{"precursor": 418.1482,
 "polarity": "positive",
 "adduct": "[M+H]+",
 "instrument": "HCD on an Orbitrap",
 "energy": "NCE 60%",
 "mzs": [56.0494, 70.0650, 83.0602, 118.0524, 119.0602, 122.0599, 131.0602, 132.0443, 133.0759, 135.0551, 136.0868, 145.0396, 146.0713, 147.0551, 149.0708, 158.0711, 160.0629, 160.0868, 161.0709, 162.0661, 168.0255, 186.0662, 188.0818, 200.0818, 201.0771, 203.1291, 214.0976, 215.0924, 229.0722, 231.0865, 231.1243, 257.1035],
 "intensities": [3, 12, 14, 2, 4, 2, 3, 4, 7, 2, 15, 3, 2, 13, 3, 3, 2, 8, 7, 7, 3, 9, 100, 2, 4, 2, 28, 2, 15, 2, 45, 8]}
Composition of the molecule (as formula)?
C20H18F3N5O2
Structure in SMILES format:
O=C(Nc1ccc(C(F)(F)F)cc1)N1CCN(c2ccc(-c3ccco3)nn2)CC1
